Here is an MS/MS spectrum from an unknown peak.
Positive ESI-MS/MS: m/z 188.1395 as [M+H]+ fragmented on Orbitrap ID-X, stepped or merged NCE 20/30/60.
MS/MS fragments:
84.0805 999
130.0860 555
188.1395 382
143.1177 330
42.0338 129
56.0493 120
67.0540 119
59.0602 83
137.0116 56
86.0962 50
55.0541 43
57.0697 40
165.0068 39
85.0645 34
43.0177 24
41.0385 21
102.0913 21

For [M+H]+ the neutral molecule weighs 188.1395 - 1.0073 = 187.1322.
Only C8H17N3O2 fits within 5 ppm (+0.8 ppm, RDBE 2).
Assigned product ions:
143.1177 C7H15N2O+, loss of CH3NO
130.0860 C6H12NO2+, loss of C2H6N2
84.0805 C5H10N+, loss of C3H8N2O2
67.0540 C5H7+, loss of C3H11N3O2
59.0602 C2H7N2+, loss of C6H11NO2
56.0493 C3H6N+, loss of C5H12N2O2
42.0338 C2H4N+, loss of C6H14N2O2
Likely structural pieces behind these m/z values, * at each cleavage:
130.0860 *CCCCC(N)C(=O)O
59.0602 *N=C(C)N
Formula C8H17N3O2 - structure CC(N)=NCCCCC(N)C(=O)O.
